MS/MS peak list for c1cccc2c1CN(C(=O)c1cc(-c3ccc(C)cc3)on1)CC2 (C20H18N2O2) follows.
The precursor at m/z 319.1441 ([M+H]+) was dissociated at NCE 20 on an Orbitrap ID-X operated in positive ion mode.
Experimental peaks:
strong (>30%): 160.076 [C10H10NO+] 319.144 [C20H19N2O2+]
medium (5-30%): 117.070 [C9H9+] 119.049
